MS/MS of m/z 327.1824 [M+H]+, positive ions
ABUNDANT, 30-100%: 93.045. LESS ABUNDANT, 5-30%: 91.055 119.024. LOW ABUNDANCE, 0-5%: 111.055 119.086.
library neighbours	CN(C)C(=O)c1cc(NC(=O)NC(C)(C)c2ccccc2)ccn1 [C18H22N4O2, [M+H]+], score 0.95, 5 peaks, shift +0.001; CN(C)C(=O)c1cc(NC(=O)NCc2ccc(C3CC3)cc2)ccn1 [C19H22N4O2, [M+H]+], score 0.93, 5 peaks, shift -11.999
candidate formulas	C18H22N4O2 (+2.6 ppm), C13H23ClN8 (+5.2 ppm), C15H26N4O2S (-7.7 ppm), C13H20F2N8 (-8.5 ppm); 33 CHNOPSFCl formulas within 10 ppm
formula	C18H22N4O2
fragments	119.086 C9H11+; 119.024 C6H3N2O+; 93.045 C5H5N2+; 91.055 C7H7+
diagnostic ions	91.055 = benzyl/tropylium
groups	amide; urea; benzene ring; pyridine
smiles	Cc1ccc(C(C)NC(=O)Nc2ccnc(C(=O)N(C)C)c2)cc1
instrument	Bruker timsTOF Pro 2
collision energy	60 eV
ccs	181.9
